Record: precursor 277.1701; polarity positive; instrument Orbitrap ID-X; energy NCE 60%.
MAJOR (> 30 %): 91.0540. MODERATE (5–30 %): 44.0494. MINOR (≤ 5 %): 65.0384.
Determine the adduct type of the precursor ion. [M+H]+. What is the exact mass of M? 276.1626. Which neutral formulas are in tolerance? C19H20N2 (+0.6 ppm), C11H21F5N2 (+1.2 ppm), C16H21FN2O (-3.5 ppm); 6 CHNOPSFCl formulas within 5 ppm. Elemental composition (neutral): C19H20N2. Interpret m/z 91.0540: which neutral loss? C12H14N2. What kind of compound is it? Indoles and derivatives / N-alkylindoles. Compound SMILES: c12c(n(Cc3ccccc3)c3ccccc13)CCN(C)C2. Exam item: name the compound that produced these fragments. Mebhydrolin.
